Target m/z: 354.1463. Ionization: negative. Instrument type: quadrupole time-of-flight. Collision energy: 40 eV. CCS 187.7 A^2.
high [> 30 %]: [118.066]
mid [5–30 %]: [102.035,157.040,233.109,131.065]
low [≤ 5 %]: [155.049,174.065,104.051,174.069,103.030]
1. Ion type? [M+HCOO]-
2. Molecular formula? C18H19N3O2
3. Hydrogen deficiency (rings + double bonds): 11
4. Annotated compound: 3-[(4-cyanophenyl)methyl]-1-(2-methoxy-2-phenylethyl)urea
5. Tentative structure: N#Cc1ccc(CNC(=O)NCC(OC)c2ccccc2)cc1
